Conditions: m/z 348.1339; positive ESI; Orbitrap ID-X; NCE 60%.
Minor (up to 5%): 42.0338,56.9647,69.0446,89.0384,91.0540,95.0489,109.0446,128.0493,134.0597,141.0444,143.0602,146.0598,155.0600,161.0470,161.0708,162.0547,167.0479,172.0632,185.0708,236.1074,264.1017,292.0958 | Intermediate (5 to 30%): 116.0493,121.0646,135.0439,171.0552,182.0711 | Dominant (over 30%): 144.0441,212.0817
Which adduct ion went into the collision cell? [M+H]+
What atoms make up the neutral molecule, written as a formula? C20H17N3O3
Key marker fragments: 135.0439 = methylenedioxybenzyl or methoxybenzoyl
SMILES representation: n1nc(C)oc1-c1cc2ccccc2n1CC(=O)c1ccc(OC)cc1
